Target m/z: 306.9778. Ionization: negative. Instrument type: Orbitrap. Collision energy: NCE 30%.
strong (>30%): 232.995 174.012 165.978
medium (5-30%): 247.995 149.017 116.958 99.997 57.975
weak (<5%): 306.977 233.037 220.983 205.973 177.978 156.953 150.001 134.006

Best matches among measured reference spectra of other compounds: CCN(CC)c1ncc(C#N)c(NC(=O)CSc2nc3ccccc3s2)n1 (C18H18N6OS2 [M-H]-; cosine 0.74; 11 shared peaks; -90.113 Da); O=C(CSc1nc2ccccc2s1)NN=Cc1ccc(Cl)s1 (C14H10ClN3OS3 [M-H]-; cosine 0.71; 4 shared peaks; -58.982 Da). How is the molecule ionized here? [M-H]-. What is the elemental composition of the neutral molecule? C11H8N4OS3. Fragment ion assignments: 205.973 C9H4NOS2-, 165.978 C7H4NS2-, 99.997 C2H2N3S-, 57.975 CNS-. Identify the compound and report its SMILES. O=C(CSc1nc2ccccc2s1)Nc1nncs1.
